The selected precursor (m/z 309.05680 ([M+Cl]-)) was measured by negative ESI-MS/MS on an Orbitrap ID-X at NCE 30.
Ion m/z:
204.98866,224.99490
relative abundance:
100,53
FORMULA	C15H15ClN2O
RDBE	9
